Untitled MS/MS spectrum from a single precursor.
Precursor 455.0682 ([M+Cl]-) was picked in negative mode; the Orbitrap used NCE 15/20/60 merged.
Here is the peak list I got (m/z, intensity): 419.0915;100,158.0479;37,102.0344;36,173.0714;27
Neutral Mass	420.0989
Neutral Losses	ClH (hydrogen chloride) to 419.0915
Formula	C22H17ClN4O3
Groups	amide, benzene ring, pyridine, aryl chloride
Smiles	Cn1nc(CC(=O)Nc2ccc(Oc3ccncc3)c(Cl)c2)c2ccccc2c1=O
